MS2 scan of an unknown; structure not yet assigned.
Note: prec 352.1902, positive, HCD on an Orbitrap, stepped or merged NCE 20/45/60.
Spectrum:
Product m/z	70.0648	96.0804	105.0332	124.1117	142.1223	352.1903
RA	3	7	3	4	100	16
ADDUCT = [M]+
PRECURSOR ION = C22H26NO3+
FORMULA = C22H26NO3+
GROUPS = ester, alcohol, quaternary ammonium, benzene ring, piperidine
SMILES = C[N+]12CCC(CC1)C(OC(=O)C(O)(c1ccccc1)c1ccccc1)C2
